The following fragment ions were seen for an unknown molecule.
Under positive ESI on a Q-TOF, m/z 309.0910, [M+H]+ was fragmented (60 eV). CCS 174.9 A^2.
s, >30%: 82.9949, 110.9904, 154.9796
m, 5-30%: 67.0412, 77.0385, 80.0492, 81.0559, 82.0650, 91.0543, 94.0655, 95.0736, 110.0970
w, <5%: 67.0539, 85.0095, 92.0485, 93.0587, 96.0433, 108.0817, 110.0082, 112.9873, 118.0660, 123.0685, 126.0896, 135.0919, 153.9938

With [M+H]+ as the ion type, we get M = 309.0910 - 1.0073 = 308.0837.
My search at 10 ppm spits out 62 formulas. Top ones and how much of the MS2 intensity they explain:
C11H17FN2O5S -1.6 ppm, 94%
C14H16N2O4S +2.1 ppm, 92%
C12H18F2N2OS2 +2.8 ppm, 94%
Equal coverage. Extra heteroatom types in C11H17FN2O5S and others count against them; C14H16N2O4S stands (+2.1 ppm, RDBE 8).
Fragment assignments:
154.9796 C6H3O3S+, loss of C8H14N2O
110.9904 C5H3OS+, loss of C9H14N2O3
82.9949 C4H3S+, loss of C10H14N2O4
82.0650 C5H8N+, loss of C9H9NO4S
80.0492 C5H6N+, loss of C9H11NO4S
Likely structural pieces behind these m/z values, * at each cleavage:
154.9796 *C(=O)c1ccc(C(=O)O)s1
82.9949 *c1ccc(*)s1
Answer: C14H16N2O4S, CCc1noc(CC)c1CNC(=O)c1ccc(C(=O)O)s1
